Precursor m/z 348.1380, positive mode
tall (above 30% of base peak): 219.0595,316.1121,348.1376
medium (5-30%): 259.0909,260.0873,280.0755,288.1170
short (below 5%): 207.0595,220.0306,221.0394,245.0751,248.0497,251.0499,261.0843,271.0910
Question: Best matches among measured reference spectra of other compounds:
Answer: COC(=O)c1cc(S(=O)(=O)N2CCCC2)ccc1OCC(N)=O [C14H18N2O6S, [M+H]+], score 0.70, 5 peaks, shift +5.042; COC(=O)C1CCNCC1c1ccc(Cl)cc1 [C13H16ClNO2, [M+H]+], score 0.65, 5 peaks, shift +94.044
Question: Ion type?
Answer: [M+H]+
Question: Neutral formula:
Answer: C17H21N3O3S
Question: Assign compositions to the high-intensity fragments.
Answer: 316.1121 C16H18N3O2S+; 288.1170 C15H18N3OS+; 280.0755 C12H14N3O3S+; 271.0910 C15H15N2OS+; 260.0873 C13H14N3OS+
Question: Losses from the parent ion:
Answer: CH4O (methanol) to 316.1121
Question: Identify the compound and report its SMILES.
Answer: COCc1nc(OC)c2c(C)c(C(=O)N3CCC34CCC4)sc2n1
Question: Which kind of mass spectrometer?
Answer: Bruker timsTOF Pro 2
Question: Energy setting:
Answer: 20 eV
Question: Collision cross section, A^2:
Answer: 186.7
